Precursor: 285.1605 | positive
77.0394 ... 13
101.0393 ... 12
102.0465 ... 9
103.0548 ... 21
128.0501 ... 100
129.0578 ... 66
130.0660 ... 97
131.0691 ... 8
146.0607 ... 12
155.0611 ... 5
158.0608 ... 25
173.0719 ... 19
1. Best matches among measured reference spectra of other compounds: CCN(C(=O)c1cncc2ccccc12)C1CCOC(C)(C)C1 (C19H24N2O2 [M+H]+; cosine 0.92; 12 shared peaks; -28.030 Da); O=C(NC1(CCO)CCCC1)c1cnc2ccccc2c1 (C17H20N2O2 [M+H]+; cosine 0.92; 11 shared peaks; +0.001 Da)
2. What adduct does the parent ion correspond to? [M+H]+
3. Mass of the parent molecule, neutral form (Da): 284.1525
4. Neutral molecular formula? C17H20N2O2
5. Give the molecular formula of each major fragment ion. 173.0719 C10H9N2O+; 158.0608 C10H8NO+; 130.0660 C9H8N+; 129.0578 C9H7N+; 128.0501 C9H6N+
6. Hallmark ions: 77.0394 = phenyl
7. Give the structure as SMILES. c1cccc2cc(C(=O)NCC3(CO)CCCC3)cnc12
8. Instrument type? Bruker timsTOF Pro 2
9. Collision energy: 60 eV
10. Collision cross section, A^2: 171.8
